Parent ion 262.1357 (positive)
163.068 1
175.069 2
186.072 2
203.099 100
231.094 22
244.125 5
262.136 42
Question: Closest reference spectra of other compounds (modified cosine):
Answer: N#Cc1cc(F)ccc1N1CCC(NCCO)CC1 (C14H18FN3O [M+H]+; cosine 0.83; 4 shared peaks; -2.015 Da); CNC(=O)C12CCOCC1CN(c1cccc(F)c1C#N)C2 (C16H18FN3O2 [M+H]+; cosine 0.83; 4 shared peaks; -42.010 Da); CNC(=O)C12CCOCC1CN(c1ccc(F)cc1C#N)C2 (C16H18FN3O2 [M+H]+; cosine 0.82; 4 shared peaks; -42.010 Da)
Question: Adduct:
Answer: [M+H]+
Question: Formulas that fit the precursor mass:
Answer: C6H18ClF2N7 (+1.5 ppm), C11H17F2N3O2 (-1.8 ppm), C14H16FN3O (+2.6 ppm), C12H21FNO2P (-3.7 ppm), C14H19N3S (-5.9 ppm); 12 CHNOPSFCl formulas within 10 ppm
Question: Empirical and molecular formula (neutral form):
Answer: C14H16FN3O
Question: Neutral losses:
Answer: H2O (water) to 244.125; CH5N (methylamine) to 231.094
Question: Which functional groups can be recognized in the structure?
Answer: amide, aniline nitrogen, nitrile, benzene ring, piperidine, aryl fluoride
Question: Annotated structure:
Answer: CNC(=O)C1CCCN(c2cccc(F)c2C#N)C1
Question: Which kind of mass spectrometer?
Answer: Bruker timsTOF Pro 2
Question: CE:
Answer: 20 eV
Question: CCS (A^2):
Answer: 155.9
